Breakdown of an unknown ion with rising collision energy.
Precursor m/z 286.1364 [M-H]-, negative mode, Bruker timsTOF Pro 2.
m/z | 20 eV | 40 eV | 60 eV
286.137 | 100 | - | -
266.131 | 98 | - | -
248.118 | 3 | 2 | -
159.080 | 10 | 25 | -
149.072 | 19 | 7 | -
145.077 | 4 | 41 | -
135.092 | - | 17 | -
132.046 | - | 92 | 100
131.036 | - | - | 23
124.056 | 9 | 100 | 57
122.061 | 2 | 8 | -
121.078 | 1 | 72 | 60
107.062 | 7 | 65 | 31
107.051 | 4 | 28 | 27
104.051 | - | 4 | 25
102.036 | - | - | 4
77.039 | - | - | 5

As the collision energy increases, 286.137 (C16H17FN3O-) gives way to 132.046 (C8H6NO-) as the dominant ion.
Q: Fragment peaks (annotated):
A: 266.131 C16H16N3O-, 159.080 C11H11O-, 149.072 C8H9N2O-, 145.077 C9H9N2-, 135.092 C8H11N2-, 132.046 C8H6NO-, 131.036 C8H5NO-, 124.056 C7H7FN-
Q: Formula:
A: C16H18FN3O
Q: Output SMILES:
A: C1CC(C(=O)Nc2cc(C)ccc2F)Cn2c1cnc2C
